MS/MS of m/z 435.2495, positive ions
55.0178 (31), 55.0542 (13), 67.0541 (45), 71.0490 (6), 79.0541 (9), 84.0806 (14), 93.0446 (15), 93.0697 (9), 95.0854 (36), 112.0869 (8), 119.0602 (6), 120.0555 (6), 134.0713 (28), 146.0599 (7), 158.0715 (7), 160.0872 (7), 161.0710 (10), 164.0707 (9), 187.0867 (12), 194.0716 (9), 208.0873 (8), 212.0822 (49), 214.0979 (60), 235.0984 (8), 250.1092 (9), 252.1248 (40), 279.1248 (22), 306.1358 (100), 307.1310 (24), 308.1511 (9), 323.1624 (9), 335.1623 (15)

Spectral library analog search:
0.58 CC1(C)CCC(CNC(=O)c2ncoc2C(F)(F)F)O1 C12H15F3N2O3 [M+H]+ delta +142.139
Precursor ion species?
[M+H]+
Which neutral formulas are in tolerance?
C29H32F2O (+0.2 ppm), C24H30N6O2 (-1.8 ppm), C19H38F4N2S2 (+2.2 ppm), C19H38F3O5P (+3.1 ppm), C20H39Cl2F3N2 (-4.6 ppm); 53 CHNOPSFCl formulas within 5 ppm
Formula:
C24H30N6O2
Assigned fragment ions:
306.1358 C17H16N5O+; 252.1248 C14H14N5+; 214.0979 C12H12N3O+; 212.0822 C12H10N3O+; 67.0541 C5H7+
What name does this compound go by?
CDK12-IN-E9
SMILES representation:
C=CC(=O)Nc1cccc(Nc2cc(N3CCCCC3CCO)nc3c(CC)cnn23)c1
Instrument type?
Orbitrap ID-X
Energy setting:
NCE 60
